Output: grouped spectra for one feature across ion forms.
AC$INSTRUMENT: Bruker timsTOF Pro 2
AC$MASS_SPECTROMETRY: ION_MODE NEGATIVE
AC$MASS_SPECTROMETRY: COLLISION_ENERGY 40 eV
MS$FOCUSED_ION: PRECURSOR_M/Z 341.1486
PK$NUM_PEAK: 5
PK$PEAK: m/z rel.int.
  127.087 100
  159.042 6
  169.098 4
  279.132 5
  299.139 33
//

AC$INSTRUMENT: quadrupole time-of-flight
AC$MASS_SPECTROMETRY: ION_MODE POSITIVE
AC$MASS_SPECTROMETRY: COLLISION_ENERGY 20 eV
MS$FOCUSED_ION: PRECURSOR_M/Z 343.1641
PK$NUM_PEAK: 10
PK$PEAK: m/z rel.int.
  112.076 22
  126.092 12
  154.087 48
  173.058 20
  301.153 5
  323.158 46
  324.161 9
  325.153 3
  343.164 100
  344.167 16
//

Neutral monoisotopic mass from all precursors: 342.1559 from 341.1486 as [M-H]-, 342.1568 from 343.1641 as [M+H]+.
1. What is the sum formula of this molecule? C17H21F3N2O2
2. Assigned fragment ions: from the [M+H]+ precursor, 323.158 C17H21F2N2O2+, 173.058 C9H8F3+, 154.087 C8H12NO2+, 126.092 C7H12NO+, 112.076 C6H10NO+
3. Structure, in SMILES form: CC(=O)N1CCCC(C(=O)NCc2ccc(C(F)(F)F)cc2C)C1
